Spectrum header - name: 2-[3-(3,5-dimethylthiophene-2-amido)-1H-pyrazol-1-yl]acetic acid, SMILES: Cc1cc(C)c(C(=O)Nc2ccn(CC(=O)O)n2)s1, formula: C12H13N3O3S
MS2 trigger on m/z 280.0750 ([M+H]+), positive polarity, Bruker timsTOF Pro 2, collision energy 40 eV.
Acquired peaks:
MZ	Relative intensity
77.0388	7
79.0542	13
85.0107	3
98.0190	3
111.0273	4
113.0427	50
115.0383	4
122.0358	40
139.0220	100
141.0166	6
262.0635	3
CCS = 163.8
